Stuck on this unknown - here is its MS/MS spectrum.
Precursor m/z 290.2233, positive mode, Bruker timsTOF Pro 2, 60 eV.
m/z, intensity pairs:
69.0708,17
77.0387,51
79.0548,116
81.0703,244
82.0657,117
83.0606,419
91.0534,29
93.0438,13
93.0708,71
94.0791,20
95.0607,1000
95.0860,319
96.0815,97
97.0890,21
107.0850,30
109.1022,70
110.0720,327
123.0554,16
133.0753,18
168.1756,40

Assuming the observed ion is [M+H-CH3OH]+, M is 290.2233 + 31.0189 = 321.2422 Da.
Of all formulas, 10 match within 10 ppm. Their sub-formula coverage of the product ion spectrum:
C15H32FN3O3 -1.7 ppm, 45%
C18H31N3O2 +1.9 ppm, 100%
C16H36NO3P -3.2 ppm, 75%
C11H28FN9O +6.7 ppm, 95%
C15H35N3O2S -8.6 ppm, 45%
Assigning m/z 168.1756 as C11H22N+ works for C18H31N3O2; the same peak has no subformula in C11H28FN9O.
The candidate C18H31N3O2 wins on explained fragment intensity; error +1.9 ppm, RDBE 5.
With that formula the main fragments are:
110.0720 C5H8N3+, loss of C12H20O
95.0860 C7H11+, loss of C10H17N3O
95.0607 C5H7N2+, loss of C12H21NO
83.0606 C4H7N2+, loss of C13H21NO
81.0703 C6H9+, loss of C11H19N3O
Q: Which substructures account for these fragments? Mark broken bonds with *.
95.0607 *C(*)c1cnn(C)c1
83.0606 *c1cnn(C)c1
81.0703 *C1CCC(*)CC1
In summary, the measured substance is CCC(C)(C)C1CCC(NC(=O)C(OC)c2cnn(C)c2)CC1, of composition C18H31N3O2.
Closely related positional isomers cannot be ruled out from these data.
